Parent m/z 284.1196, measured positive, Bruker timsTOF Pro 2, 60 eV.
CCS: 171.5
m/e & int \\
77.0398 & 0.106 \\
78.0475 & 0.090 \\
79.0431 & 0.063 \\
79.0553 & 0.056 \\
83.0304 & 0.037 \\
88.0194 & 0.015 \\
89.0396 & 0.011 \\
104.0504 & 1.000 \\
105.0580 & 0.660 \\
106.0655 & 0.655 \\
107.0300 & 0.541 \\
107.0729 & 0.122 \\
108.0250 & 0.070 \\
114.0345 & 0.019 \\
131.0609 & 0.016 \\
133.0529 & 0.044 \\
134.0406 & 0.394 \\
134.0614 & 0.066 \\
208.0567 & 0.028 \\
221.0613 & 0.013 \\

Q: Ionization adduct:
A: [M+H]+
Q: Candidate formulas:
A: C8H16ClF2N7 (-0.2 ppm), C16H14FN3O (+0.8 ppm), C11H14F5N3 (+5.4 ppm), C9H11F2N9 (+6.3 ppm), C11H23ClNO3P (+6.8 ppm); 22 CHNOPSFCl formulas within 10 ppm
Q: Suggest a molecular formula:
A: C16H14FN3O
Q: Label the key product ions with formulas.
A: 134.0406 C8H5FN+, 107.0300 C7H4F+, 106.0655 C7H8N+
Q: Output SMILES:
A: Cc1c(NCc2cc(C#N)ccc2F)cccc1C(N)=O
